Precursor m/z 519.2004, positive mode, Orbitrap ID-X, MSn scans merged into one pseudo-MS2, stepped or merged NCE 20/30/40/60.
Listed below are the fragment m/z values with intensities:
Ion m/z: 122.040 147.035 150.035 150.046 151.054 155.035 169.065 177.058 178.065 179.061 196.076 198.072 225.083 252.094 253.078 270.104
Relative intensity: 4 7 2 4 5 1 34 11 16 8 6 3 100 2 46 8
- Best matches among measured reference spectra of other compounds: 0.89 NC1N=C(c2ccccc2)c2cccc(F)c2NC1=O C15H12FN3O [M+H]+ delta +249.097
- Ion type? [M+H]+
- Neutral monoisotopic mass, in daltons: 518.1941
- Formulas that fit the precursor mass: C24H37ClFN2O3PS (-0.7 ppm), C32H27FN4S (-1.8 ppm), C26H26F4N4O3 (-1.9 ppm), C26H32ClFN4O2S (+2.5 ppm); 203 CHNOPSFCl formulas within 5 ppm
- State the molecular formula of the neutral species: C26H26F4N4O3
- Label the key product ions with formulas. 253.078 C15H10FN2O+; 225.083 C14H10FN2+; 178.065 C13H8N+; 147.035 C8H4FN2+; 122.040 C7H5FN+
- What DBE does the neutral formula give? 14
- Moieties: amide, lactam, benzene ring, trifluoromethyl, aryl fluoride
- Elucidated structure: NC(=O)C(CC1CC1)C(CCC(F)(F)F)C(=O)NC1N=C(c2ccccc2)c2cccc(F)c2NC1=O
